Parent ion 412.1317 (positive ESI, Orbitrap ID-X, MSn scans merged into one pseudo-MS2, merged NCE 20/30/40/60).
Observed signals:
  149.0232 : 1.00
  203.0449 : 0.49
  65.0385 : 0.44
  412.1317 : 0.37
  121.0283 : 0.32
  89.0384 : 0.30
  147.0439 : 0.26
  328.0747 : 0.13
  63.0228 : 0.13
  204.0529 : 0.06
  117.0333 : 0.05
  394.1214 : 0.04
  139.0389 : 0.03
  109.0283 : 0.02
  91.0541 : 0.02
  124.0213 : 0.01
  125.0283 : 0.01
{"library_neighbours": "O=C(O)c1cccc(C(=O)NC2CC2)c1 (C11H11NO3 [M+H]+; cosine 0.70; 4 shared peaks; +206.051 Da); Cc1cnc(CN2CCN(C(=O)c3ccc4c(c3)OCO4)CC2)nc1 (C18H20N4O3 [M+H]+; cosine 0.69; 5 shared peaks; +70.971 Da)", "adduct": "[M+H]+", "candidate_formulas": "C24H18ClN5 (-1.6 ppm), C21H21N3O4S (-2.1 ppm), C10H23F2N5O8S (+2.1 ppm), C21H27ClFNS2 (-3.2 ppm), C29H17NO2 (-3.7 ppm); 93 CHNOPSFCl formulas within 5 ppm", "formula": "C21H21N3O4S", "fragments": "328.0747 C16H14N3O3S+; 204.0529 C10H8N2O3+; 203.0449 C10H7N2O3+; 121.0283 C7H5O2+; 117.0333 C8H5O+; 89.0384 C7H5+; 65.0385 C5H5+; 63.0228 C5H3+", "smiles": "CCCCC(=O)Nc1ccc(SCc2nnc(-c3ccc4c(c3)OCO4)o2)cc1", "name": "N-[4-({[5-(2H-1,3-BENZODIOXOL-5-YL)-1,3,4-OXADIAZOL-2-YL]METHYL}SULFANYL)PHENYL]PENTANAMIDE"}
